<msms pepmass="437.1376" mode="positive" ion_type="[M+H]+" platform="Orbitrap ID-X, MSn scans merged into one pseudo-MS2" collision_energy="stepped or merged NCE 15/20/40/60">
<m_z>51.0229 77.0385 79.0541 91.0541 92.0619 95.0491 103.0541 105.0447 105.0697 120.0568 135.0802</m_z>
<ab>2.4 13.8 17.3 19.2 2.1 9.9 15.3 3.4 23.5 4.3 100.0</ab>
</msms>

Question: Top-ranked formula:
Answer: C23H21ClN4O3
Question: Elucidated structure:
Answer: c1ccc(Cl)cc1-c1noc(-c2cccn2CC(=O)NC(C)c2ccc(OC)cc2)n1
